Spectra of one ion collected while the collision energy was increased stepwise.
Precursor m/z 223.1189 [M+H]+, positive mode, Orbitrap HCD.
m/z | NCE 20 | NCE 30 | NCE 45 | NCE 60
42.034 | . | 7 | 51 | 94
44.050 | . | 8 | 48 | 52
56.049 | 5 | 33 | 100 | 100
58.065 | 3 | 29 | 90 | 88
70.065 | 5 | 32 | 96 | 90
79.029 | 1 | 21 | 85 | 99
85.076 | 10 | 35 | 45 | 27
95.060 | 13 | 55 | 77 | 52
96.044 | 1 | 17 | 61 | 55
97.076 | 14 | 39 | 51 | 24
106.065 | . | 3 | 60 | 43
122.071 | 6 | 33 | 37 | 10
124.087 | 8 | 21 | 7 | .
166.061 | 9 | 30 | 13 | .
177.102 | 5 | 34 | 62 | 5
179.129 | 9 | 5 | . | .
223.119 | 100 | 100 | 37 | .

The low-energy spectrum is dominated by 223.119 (C10H15N4O2+), the high-energy spectrum by 56.049 (C3H6N+).
Question: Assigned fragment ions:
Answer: 166.061 C7H8N3O2+, 124.087 C6H10N3+, 122.071 C6H8N3+, 97.076 C5H9N2+, 85.076 C4H9N2+, 79.029 C4H3N2+, 70.065 C4H8N+, 58.065 C3H8N+
Question: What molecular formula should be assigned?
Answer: C10H14N4O2
Question: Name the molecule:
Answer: 6-(4-methylpiperazin-1-yl)pyridazine-3-carboxylic acid
Question: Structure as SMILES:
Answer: C(=O)(O)c1ccc(N2CCN(C)CC2)nn1
